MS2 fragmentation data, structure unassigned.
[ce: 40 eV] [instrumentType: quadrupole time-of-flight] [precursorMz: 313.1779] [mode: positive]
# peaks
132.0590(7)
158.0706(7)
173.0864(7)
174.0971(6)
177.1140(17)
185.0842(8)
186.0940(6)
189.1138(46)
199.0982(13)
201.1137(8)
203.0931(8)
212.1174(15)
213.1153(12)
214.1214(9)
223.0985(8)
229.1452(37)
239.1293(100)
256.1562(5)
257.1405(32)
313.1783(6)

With [M+H]+ as the ion type, we get M = 313.1779 - 1.0073 = 312.1706.
How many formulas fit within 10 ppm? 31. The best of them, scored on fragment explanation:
C16H20N6O +2.4 ppm, 91%
C12H25FN2O6 +3.1 ppm, 73%
C15H24N2O5 +6.7 ppm, 85%
C13H26F2N2O2S +7.4 ppm, 73%
C17H25FO4 -9.8 ppm, 70%
Preferred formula C16H20N6O -- +2.4 ppm, RDBE 10, strongest fragment support.
Candidate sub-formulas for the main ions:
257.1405 C14H17N4O+, loss of C2H4N2
229.1452 C13H17N4+, loss of C3H4N2O
212.1174 C13H14N3+, loss of C3H7N3O
189.1138 C10H13N4+, loss of C6H8N2O
177.1140 C9H13N4+, loss of C7H8N2O
Assign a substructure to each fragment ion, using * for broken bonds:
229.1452 *C1CCN(c2nnc(CC)c(CC)c2C#N)C1
177.1140 *N(*)c1nnc(CC)c(CC)c1C#N
The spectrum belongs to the C16H20N6O compound CCc1nnc(N2CCC(c3nc(C)no3)C2)c(C#N)c1CC.
Exact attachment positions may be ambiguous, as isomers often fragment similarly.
